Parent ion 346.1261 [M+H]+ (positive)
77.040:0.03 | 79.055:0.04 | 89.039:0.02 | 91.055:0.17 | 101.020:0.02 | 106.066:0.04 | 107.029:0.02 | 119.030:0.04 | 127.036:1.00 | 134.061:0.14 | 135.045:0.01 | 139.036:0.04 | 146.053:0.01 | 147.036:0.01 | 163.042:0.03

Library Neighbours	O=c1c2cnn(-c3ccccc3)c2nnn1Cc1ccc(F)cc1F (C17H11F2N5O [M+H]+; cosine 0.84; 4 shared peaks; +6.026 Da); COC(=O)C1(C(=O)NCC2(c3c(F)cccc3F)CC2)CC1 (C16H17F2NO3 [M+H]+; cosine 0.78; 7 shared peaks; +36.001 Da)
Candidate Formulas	C11H24FN3O4S2 (-1.2 ppm), C19H17F2NO3 (+3.4 ppm), C9H15F4N7O3 (+4.6 ppm), C15H24NO4PS (+7.1 ppm); 69 CHNOPSFCl formulas within 10 ppm
Formula	C19H17F2NO3
Smiles	OC(=O)Cc1cccc(C(=O)NC2(c3c(F)cccc3F)CCC2)c1
Name	2-(3-{[1-(2,6-difluorophenyl)cyclobutyl]carbamoyl}phenyl)acetic acid
Instrument	Bruker timsTOF Pro 2
Collision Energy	60 eV
